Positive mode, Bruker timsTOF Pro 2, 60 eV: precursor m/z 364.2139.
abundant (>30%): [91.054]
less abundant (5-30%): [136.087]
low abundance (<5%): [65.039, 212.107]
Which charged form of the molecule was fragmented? [M+H]+. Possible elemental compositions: C21H25N5O (+2.0 ppm), C13H29F4N5S (-3.7 ppm), C15H29F4NO4 (+9.2 ppm); 31 CHNOPSFCl formulas within 10 ppm. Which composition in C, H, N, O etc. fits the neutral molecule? C21H25N5O. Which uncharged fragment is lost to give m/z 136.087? C14H16N2O. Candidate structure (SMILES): Cc1cc(C(=O)NCCc2nnc3n2CCC3)c(C)n1Cc1ccccc1.
